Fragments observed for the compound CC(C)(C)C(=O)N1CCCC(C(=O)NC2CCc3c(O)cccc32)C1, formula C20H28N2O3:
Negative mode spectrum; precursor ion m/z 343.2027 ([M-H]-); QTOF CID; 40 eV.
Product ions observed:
 Product m/z        I (%)
-------------------------
     131.050          100
     168.141           16
     100.077           16
     130.042            2
